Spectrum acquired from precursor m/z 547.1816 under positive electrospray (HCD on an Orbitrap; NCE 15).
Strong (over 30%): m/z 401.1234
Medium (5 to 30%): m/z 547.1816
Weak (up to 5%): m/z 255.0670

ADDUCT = [M+H]+
NEUTRAL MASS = 546.1737
FORMULA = C27H30O12
FRAGMENTS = 401.1234 C21H21O8+
SMILES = CC1OC(Oc2ccc(-c3coc4cc(OC5OC(C)C(O)C(O)C5O)ccc4c3=O)cc2)C(O)C(O)C1O
